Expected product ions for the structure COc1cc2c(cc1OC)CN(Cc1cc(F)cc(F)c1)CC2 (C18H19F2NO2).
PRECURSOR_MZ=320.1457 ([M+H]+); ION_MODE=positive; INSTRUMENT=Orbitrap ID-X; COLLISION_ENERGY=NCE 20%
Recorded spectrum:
- above 30% of base peak: 320.1454
- 5-30%: 156.0618 165.0909 179.1065
- below 5%: 164.0831 193.1097
